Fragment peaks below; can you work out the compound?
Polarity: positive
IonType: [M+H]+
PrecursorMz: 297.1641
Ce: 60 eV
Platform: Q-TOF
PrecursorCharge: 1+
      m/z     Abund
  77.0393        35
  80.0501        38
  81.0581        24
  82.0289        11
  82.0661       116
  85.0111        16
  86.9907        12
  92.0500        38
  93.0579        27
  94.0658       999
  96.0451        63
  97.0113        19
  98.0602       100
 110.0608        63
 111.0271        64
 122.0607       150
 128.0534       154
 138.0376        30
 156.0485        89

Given [M+H]+, one obtains M = 297.1641 - 1.0073 = 296.1568 Da.
Filtering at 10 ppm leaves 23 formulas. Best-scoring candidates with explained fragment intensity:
C15H24N2O2S +3.3 ppm, 100%
C8H21FN8OS +8.5 ppm, 88%
C10H22F2N6S -8.9 ppm, 71%
C12H20N6O3 -9.7 ppm, 81%
Going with C15H24N2O2S here - most fragments fit it, +3.3 ppm off, RDBE 5.
The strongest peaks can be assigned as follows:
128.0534 C6H10NS+, loss of C9H15NO2
122.0607 C7H8NO+, loss of C8H17NOS
98.0602 C5H8NO+, loss of C10H17NOS
94.0658 C6H8N+, loss of C9H17NO2S
82.0661 C5H8N+, loss of C10H17NO2S
Substructures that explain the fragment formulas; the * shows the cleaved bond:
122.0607 *CN(C(*)=O)C1CCCC1
98.0602 *N1C(=O)CCC1(*)C
94.0658 *CN(*)C1CCCC1
82.0661 *N(*)C1CCCC1
The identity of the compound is CCN(C(=O)C1CSC2(C)CCC(=O)N12)C1CCCC1, formula C15H24N2O2S.
